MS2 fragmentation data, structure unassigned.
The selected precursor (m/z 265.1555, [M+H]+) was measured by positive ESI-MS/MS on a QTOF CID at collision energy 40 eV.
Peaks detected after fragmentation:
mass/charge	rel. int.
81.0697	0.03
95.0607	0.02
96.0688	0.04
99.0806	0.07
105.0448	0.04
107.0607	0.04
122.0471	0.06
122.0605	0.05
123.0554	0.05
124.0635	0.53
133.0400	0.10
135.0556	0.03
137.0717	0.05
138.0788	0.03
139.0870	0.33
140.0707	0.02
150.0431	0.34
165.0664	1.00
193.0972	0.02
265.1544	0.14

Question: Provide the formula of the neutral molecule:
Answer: C14H20N2O3
Question: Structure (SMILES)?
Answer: N(C(=O)C1CCCOC1C)c1ccc(OC)nc1C
Question: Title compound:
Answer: N-(6-methoxy-2-methylpyridin-3-yl)-2-methyloxane-3-carboxamide
